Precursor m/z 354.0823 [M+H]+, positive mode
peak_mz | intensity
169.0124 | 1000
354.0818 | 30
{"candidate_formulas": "C17H12FN5OS (+1.0 ppm), C13H18Cl2F5N (+3.9 ppm), C11H12ClF4N7 (-8.1 ppm), C15H22Cl2FNOS (-9.3 ppm); 107 CHNOPSFCl formulas within 10 ppm", "formula": "C17H12FN5OS", "fragments": "169.0124 C8H6FOS+", "smiles": "C(#N)c1cccnc1-n1cc(NC(=O)c2c(F)cccc2SC)cn1", "instrument": "Bruker timsTOF Pro 2", "collision_energy": "20 eV", "ccs": "184.5"}
